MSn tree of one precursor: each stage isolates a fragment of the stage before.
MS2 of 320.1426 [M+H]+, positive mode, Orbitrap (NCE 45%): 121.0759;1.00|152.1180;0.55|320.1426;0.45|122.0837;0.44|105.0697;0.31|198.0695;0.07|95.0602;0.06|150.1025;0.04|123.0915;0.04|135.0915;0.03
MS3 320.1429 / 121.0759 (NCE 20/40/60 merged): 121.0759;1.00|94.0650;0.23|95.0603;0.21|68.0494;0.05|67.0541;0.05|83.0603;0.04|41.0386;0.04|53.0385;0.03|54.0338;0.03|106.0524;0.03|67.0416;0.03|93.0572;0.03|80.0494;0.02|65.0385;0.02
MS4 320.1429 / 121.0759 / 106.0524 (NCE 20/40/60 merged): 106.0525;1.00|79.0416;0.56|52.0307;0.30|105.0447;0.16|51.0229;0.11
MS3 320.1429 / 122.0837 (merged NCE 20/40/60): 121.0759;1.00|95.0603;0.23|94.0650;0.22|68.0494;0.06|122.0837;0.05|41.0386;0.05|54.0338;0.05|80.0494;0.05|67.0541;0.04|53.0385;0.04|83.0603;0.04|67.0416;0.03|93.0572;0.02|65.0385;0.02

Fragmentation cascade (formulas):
C16H22N3O2S+, minus C9H13NO2S gives C7H9N2+, minus CH3 gives C6H6N2+
C16H22N3O2S+, minus C9H12NO2S gives C7H10N2+
Question: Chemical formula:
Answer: C16H21N3O2S
Question: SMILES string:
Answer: Cc1cnn(CC2CN(S(=O)(=O)CCc3ccccc3)C2)c1
